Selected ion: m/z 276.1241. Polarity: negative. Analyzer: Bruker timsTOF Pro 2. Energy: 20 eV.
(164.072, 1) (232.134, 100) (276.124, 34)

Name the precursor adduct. [M-H]-
So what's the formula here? C15H19NO4
Can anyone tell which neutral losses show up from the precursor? CO2 (carbon dioxide) to 232.134
Proposed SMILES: O=C(O)c1ccc(C(=O)NCCOC2CCCC2)cc1
